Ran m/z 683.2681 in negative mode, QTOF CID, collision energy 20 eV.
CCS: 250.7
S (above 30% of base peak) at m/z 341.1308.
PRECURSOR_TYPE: [2M-H]-. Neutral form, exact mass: 342.1380. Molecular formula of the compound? C19H19FN2O3. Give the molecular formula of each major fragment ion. 341.1308 C19H18FN2O3-.
